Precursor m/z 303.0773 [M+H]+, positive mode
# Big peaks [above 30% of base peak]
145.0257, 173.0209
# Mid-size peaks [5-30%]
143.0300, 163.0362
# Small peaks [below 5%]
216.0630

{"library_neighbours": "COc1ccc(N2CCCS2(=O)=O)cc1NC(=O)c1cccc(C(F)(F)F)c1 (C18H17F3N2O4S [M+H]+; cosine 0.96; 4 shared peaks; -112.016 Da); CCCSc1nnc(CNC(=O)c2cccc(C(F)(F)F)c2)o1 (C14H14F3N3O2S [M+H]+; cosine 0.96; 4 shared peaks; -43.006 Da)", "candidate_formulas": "C13H13F3N2OS (-0.1 ppm), C15H11FN2O4 (-0.9 ppm), C10H12ClFN6O2 (+2.0 ppm), C11H20Cl2O5 (+4.1 ppm), C15H14ClF3O (+5.0 ppm); 32 CHNOPSFCl formulas within 5 ppm", "formula": "C13H13F3N2OS", "fragments": "216.0630 C10H9F3NO+, 173.0209 C8H4F3O+, 145.0257 C7H4F3+", "rdbe": "7", "smiles": "CCSC1=NCCN1C(=O)c1ccc(C(F)(F)F)cc1", "instrument": "Orbitrap ID-X", "collision_energy": "NCE 60"}
